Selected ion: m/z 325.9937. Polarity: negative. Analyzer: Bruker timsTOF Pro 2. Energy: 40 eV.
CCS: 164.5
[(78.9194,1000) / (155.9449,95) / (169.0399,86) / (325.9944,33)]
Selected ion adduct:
[M-H]-
Candidate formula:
C15H10BrN3O
What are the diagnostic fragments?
78.9194 = bromide
Moieties:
amide; benzene ring; pyridine; aryl bromide
Elucidated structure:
O=C(Nc1cccc2ncccc12)c1cncc(Br)c1
